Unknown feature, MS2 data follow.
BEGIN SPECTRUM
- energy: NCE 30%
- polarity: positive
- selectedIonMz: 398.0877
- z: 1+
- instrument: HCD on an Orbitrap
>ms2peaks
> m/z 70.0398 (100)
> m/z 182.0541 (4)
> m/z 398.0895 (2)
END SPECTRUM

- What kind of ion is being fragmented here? [M+H]+
- Determine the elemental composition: C18H15ClF3N3O2
- Report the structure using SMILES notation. CC(O)(Cn1cncn1)c1ccc(Oc2ccc(Cl)cc2)cc1C(F)(F)F
- Substance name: Mefentrifluconazole
